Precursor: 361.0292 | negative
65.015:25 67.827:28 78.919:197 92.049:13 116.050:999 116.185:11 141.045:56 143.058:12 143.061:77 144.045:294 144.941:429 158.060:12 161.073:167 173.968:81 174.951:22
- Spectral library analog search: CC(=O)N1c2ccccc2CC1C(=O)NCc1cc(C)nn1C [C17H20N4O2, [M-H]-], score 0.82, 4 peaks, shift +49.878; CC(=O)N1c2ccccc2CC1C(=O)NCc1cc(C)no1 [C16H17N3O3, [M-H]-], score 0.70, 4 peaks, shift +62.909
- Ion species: [M-H]-
- Formula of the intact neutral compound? C15H15BrN4O2
- Which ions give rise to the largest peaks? 144.941 C3H2BrN2-; 144.045 C9H6NO-; 116.050 C8H6N-
- Neutral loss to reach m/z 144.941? C12H12N2O2
- Anything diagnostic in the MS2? 78.919 = bromide
- Can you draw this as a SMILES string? CC(=O)N1c2ccccc2CC1C(=O)NCc1[nH]ncc1Br
- MS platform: Bruker timsTOF Pro 2
- Collision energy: 60 eV
- Collision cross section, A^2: 184.2
